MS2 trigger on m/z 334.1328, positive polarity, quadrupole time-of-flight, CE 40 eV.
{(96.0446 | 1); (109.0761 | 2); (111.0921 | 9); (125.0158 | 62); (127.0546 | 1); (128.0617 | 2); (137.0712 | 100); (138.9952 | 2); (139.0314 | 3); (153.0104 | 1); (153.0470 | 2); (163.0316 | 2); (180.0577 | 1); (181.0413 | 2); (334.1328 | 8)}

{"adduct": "[M+H]+", "candidate_formulas": "C11H24FNO7S (-0.7 ppm), C15H19N5O2S (-1.3 ppm), C17H20ClN3O2 (+3.4 ppm), C10H23NO11 (-4.8 ppm); 55 CHNOPSFCl formulas within 10 ppm", "formula": "C17H20ClN3O2", "fragments": "137.0712 C7H9N2O+; 125.0158 C7H6Cl+; 111.0921 C6H11N2+", "smiles": "Cc1nn(C)c(C)c1C(=O)N1CCC(O)C1c1ccc(Cl)cc1"}
